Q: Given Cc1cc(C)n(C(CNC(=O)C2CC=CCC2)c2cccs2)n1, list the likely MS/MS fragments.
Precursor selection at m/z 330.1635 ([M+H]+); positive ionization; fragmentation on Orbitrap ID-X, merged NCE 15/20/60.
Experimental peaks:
[79.054 (7) (C6H7+), 81.070 (81) (C6H9+), 93.057 (2) (C6H7N+), 97.010 (2) (C5H5S+), 97.076 (2) (C5H9N2+), 99.026 (4) (C5H7S+), 109.064 (4) (C7H9O+), 126.037 (33) (C6H8NS+), 234.095 (100) (C13H16NOS+), 330.163 (8) (C18H24N3OS+)]
